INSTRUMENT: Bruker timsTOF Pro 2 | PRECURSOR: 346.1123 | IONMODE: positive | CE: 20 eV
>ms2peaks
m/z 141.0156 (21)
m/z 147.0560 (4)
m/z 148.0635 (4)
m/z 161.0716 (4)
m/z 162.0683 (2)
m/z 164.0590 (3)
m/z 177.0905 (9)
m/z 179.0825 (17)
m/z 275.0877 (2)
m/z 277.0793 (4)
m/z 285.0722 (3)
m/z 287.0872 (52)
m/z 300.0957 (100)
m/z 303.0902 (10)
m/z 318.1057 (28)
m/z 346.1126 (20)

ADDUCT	[M+H]+
FORMULA	C16H13F2N5O2
GROUPS	amide, methoxy, benzene ring, aryl fluoride
SMILES	COc1ccc(NC(=O)c2cc(F)cc(F)c2)cc1-n1nnnc1C
